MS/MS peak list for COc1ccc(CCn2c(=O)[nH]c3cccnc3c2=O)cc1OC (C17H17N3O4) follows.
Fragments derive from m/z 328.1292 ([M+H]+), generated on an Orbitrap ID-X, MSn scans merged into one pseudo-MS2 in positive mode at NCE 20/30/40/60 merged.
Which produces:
51.0229 3
77.0385 15
78.0463 5
79.0541 18
91.0541 27
95.0490 11
103.0541 12
105.0697 12
107.0490 13
118.0412 5
119.0490 12
120.0568 5
121.0647 12
133.0647 7
134.0725 14
135.0439 16
135.0803 4
150.0674 34
165.0910 100
328.1301 12
